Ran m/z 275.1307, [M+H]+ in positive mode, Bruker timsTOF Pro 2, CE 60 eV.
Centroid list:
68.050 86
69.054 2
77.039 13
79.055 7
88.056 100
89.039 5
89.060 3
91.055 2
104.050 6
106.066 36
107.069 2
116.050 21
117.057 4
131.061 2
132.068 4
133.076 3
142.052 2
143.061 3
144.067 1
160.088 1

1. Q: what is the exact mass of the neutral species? 274.1230
2. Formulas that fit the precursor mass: C14H15FN4O (+1.6 ppm), C14H23FS2 (+3.3 ppm), C13H19FO5 (+6.5 ppm), C9H18N6O2S (+8.1 ppm), C10H21ClF2N2O2 (-9.3 ppm); 21 CHNOPSFCl formulas within 10 ppm
3. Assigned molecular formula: C14H15FN4O
4. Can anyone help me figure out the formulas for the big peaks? 89.039 C4H6FO+; 88.056 C4H7FN+; 68.050 C4H6N+
5. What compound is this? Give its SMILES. O=C(Nc1cnn(-c2ccccc2)c1)C1CC(F)CN1
